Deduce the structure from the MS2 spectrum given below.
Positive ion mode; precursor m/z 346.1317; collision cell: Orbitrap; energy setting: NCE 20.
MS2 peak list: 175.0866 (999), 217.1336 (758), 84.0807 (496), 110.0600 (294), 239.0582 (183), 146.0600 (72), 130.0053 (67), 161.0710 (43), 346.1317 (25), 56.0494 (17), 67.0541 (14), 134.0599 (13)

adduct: [M+H]+
neutral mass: 345.1244
precursor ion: C18H21ClN3O2+
fragments: 239.0582 C11H12ClN2O2+; 217.1336 C13H17N2O+; 175.0866 C10H11N2O+; 161.0710 C9H9N2O+; 146.0600 C9H8NO+; 130.0053 C5H5ClNO+; 110.0600 C6H8NO+; 84.0807 C5H10N+
diagnostic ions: 84.0807 = tetrahydropyridinium (piperidine type)
formula: C18H20ClN3O2
rdbe: 10
groups: urea; benzene ring; pyridine; piperidine; aryl chloride
smiles: Cc1cccc(NC(=O)N2CCC(Oc3ccc(Cl)cn3)CC2)c1
